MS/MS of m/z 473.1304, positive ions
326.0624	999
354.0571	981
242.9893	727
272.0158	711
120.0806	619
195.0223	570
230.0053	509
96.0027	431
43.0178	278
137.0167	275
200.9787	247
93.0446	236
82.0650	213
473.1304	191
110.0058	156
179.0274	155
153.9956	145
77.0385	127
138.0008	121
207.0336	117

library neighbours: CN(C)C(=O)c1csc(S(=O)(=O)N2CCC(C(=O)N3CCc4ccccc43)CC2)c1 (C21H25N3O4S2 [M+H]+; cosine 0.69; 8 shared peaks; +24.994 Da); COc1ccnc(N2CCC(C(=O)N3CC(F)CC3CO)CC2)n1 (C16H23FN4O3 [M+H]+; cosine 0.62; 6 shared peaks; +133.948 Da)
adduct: [M+H]+
formula: C22H24N4O4S2
fragments: 354.0571 C14H16N3O4S2+, 326.0624 C13H16N3O3S2+, 242.9893 C8H7N2O3S2+
smiles: Cc1nc(-c2cc(S(=O)(=O)N3CCC(C(=O)N4CCc5ccccc54)CC3)c(C)s2)no1
instrument: Orbitrap ID-X, MSn scans merged into one pseudo-MS2
collision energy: stepped or merged NCE 20/30/40/60
